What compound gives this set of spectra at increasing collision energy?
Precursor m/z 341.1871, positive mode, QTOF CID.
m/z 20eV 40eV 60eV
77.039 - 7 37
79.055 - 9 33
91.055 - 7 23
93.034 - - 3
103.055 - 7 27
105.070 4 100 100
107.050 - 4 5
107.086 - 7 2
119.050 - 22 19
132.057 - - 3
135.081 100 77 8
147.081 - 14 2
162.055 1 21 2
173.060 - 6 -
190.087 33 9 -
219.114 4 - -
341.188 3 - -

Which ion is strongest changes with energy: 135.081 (C9H11O+) at the low end, 105.070 (C8H9+) at the high end.
1. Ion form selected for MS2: [M+H]+
2. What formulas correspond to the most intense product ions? 190.087 C11H12NO2+; 162.055 C9H8NO2+; 147.081 C10H11O+; 135.081 C9H11O+; 119.050 C8H7O+; 105.070 C8H9+; 103.055 C8H7+; 91.055 C7H7+
3. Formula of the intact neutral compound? C20H24N2O3
4. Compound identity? (3R)-N-[(2-methoxy-4-methylphenyl)methyl]-3-phenoxypyrrolidine-1-carboxamide
5. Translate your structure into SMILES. c1ccccc1OC1CCN(C(=O)NCc2ccc(C)cc2OC)C1
